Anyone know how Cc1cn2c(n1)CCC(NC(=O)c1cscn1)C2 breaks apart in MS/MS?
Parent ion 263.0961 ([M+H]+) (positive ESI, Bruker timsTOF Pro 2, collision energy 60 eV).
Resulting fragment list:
# 30-100%
83.9901 [C3H2NS+] 95.0604 [C5H7N2+] 96.0680 [C5H8N2+] 111.9853 [C4H2NOS+] 120.0684 [C7H8N2+] 133.0764 [C8H9N2+] 135.0923 [C8H11N2+]
# 5-30%
68.0492 [C4H6N+] 78.0336 [C5H4N+] 80.0490 [C5H6N+] 81.0448 [C4H5N2+] 83.0605 [C4H7N2+] 86.0058 [C3H4NS+] 109.0761 [C6H9N2+] 119.0603 [C7H7N2+] 178.0981 [C9H12N3O+]
